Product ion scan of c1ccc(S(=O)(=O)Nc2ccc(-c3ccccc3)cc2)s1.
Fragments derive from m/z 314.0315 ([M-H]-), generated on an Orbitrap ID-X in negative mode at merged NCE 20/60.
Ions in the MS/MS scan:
70.9955 [3] 81.9877 [5][C4H2S-] 82.9955 [19][C4H3S-] 96.9985 [25] 98.9904 [2] 146.9572 [2][C4H3O2S2-] 166.0654 [4][C12H8N-] 167.0733 [12][C12H9N-] 314.0314 [100][C16H12NO2S2-]
